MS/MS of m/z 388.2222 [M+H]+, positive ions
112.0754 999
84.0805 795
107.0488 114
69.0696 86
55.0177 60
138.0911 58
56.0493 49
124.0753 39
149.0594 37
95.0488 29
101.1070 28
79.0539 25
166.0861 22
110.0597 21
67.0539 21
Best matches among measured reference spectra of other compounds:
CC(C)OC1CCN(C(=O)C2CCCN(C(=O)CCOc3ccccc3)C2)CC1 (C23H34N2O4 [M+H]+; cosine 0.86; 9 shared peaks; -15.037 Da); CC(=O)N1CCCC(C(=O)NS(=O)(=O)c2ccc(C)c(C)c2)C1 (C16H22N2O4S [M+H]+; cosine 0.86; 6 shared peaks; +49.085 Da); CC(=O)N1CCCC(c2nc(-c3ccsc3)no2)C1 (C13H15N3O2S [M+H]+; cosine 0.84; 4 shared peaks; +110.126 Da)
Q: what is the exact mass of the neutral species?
387.2158
Formula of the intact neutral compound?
C21H29N3O4
Major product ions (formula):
112.0754 C6H10NO+, 107.0488 C7H7O+, 84.0805 C5H10N+, 69.0696 C5H9+, 55.0177 C3H3O+
What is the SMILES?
CC1(C)C(=O)NCCN1C(=O)C1CCCN(C(=O)CCOc2ccccc2)C1
Which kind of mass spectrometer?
Orbitrap ID-X
Which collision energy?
60% (normalized)
